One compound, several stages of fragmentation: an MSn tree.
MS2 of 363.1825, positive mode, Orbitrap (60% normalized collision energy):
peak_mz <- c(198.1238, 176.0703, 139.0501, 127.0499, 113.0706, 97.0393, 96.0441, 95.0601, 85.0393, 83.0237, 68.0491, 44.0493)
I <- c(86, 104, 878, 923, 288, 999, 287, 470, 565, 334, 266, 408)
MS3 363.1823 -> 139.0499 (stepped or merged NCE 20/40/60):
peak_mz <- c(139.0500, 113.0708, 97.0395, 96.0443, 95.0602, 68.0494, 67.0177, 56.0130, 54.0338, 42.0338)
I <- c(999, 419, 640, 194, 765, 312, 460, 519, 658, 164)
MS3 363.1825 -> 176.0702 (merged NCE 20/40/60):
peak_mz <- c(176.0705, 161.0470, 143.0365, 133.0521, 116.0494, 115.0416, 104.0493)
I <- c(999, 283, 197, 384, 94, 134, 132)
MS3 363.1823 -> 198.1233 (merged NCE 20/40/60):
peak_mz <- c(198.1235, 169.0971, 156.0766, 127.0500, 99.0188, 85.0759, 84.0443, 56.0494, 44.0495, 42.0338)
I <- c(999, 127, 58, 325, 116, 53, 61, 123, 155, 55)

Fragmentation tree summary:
C18H24FN4O3+ -(C12H17FN2O)-> C6H7N2O2+
C18H24FN4O3+ -(C9H8FNO)-> C9H16N3O2+
Question: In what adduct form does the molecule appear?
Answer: [M+H]+
Question: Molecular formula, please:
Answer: C18H23FN4O3
Question: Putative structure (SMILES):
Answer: CCc1ccc(NC(=O)N2CCC3(C2)NC(=O)N(C(C)C)C3=O)cc1F
